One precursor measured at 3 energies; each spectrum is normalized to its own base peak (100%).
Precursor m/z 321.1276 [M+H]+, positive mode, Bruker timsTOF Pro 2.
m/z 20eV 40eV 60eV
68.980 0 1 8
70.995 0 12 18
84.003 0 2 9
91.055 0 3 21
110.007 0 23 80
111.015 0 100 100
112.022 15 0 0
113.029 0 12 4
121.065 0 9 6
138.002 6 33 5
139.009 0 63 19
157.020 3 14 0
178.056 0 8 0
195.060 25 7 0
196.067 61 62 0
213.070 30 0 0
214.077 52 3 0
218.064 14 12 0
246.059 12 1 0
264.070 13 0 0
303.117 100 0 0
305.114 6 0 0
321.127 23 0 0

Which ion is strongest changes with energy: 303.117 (C16H19N2O2S+) at the low end, 111.015 (C5H5NS+) at the high end.
Formula	C16H20N2O3S
Name	N-(2-hydroxypropyl)-2-{2-[(4-methylphenoxy)methyl]-1,3-thiazol-4-yl}acetamide
Smiles	Cc1ccc(OCc2nc(CC(=O)NCC(C)O)cs2)cc1
